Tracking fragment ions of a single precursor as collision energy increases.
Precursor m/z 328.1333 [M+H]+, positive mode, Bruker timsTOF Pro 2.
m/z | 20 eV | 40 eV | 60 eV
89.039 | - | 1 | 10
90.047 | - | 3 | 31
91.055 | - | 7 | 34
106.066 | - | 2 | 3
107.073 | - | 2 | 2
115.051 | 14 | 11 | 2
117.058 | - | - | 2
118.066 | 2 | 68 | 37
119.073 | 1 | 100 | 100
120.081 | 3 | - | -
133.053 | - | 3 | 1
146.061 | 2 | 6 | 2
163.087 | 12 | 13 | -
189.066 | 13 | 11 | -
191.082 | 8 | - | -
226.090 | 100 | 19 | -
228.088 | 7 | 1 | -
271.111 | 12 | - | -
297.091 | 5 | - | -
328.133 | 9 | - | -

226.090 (C11H16NO2S+) rules the low-energy spectrum, and 119.073 (C8H9N+) rules the high-energy one.
1. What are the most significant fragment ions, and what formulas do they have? 271.111 C12H19N2O3S+; 226.090 C11H16NO2S+; 189.066 C10H9N2O2+; 163.087 C9H11N2O+; 119.073 C8H9N+; 118.066 C8H8N+; 115.051 C4H7N2O2+; 91.055 C7H7+
2. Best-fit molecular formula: C14H21N3O4S
3. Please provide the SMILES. CNC(=O)NC(=O)CNc1cccc(CS(=O)(=O)C(C)C)c1
